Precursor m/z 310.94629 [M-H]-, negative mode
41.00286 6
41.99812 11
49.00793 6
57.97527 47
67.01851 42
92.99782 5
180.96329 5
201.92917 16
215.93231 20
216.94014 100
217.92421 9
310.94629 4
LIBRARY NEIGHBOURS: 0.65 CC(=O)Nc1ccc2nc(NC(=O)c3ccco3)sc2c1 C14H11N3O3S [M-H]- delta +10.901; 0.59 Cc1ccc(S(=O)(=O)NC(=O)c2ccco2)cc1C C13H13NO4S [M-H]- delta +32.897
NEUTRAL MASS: 311.9527
FORMULA: C12H6Cl2N2O2S
SMILES: O=C(Nc1nc2c(Cl)ccc(Cl)c2s1)c1ccco1
INSTRUMENT: Orbitrap ID-X
COLLISION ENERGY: NCE 60%
